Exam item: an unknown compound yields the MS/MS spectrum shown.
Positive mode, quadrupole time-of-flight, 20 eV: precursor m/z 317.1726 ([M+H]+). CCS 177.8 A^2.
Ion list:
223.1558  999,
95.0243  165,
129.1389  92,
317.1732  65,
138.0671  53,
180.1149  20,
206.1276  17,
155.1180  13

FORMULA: C15H20N6O2
RDBE: 9
SMILES: CCCC1CN(C(=O)c2cn[nH]c2)CCN1C(=O)c1cn[nH]c1
